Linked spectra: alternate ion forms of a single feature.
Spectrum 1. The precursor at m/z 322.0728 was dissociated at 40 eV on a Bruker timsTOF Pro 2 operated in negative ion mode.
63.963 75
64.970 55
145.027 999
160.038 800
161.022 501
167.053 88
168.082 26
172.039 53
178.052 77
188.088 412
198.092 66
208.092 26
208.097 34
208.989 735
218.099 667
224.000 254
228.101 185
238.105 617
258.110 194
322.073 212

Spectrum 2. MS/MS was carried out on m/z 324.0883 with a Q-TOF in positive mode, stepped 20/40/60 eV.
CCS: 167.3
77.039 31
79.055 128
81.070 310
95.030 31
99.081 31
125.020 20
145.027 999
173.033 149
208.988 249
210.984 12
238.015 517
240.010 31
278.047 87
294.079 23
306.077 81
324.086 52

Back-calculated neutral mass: 323.0801 from 322.0728 as [M-H]-; 323.0810 from 324.0883 as [M+H]+.
Formula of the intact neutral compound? C13H16F3NO3S. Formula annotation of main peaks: from the [M-H]- precursor, 224.000 C7H5F3NO2S-, 208.989 C7H4F3O2S-, 145.027 C7H4F3-, 64.970 HO2S-, 63.963 O2S-. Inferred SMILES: O=S(=O)(NCCC1CCCO1)c1ccc(C(F)(F)F)cc1.
